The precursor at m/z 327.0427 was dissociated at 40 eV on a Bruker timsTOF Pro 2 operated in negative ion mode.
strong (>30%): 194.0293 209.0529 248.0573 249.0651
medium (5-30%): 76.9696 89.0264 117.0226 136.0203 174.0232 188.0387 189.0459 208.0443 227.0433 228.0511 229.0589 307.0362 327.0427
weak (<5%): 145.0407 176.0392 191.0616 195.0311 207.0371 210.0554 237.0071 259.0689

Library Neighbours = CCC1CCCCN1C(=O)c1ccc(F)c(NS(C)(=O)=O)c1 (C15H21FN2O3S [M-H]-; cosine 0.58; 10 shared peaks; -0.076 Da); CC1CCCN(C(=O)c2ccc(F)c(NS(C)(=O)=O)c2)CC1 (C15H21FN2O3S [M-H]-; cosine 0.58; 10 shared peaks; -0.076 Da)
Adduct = [M-H]-
Formula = C11H12F4N2O3S
Rdbe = 5
Smiles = c1c(C(=O)N(C)CC(F)(F)F)ccc(F)c1NS(C)(=O)=O
